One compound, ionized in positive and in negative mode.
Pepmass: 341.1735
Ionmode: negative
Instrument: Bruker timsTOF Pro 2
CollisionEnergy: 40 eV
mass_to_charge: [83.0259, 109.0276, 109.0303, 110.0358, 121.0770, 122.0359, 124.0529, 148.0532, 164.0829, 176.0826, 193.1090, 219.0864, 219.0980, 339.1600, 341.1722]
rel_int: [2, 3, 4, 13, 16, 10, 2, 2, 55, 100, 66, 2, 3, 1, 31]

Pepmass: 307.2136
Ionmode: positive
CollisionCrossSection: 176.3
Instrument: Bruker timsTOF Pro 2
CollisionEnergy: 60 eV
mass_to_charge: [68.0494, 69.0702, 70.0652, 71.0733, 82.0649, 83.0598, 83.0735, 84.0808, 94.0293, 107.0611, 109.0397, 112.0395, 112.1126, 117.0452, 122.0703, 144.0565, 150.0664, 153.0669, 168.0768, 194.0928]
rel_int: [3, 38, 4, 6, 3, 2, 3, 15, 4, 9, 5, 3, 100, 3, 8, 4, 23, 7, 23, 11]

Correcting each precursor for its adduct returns 306.2041 from 341.1735 as [M+Cl]-, 306.2063 from 307.2136 as [M+H]+.
- Empirical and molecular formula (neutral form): C16H26N4O2
- Assign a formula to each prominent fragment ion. from the [M+H]+ precursor, 168.0768 C7H10N3O2+, 150.0664 C7H8N3O+, 112.1126 C7H14N+, 84.0808 C5H10N+, 69.0702 C5H9+
- In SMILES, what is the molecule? CCOC(=O)c1cnc(N(C)C2CCN(C)C(C)C2)nc1C
